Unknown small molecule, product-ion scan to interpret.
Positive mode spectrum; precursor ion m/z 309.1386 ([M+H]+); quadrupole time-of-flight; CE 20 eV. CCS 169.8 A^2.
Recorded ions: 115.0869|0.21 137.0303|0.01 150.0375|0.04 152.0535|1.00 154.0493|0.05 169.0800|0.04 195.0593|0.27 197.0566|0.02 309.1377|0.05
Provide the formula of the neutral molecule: C14H20N4O2S. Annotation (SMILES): Cc1csc(C(NC(=O)NC2CCN(C)C2=O)C2CC2)n1.
